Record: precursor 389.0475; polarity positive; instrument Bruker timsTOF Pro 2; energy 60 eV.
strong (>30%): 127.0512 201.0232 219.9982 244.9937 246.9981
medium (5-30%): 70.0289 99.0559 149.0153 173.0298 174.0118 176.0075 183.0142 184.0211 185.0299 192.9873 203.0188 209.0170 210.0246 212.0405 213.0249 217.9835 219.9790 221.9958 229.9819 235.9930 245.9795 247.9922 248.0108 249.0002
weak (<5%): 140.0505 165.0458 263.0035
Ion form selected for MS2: [M+H]+
Molecular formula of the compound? C17H13ClN4O3S
Enter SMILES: O=C(COc1ncnc2scc(-c3ccc(Cl)cc3)c12)N1CCNC1=O
Best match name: 1-(2-{[5-(4-chlorophenyl)thieno[2,3-d]pyrimidin-4-yl]oxy}acetyl)imidazolidin-2-one
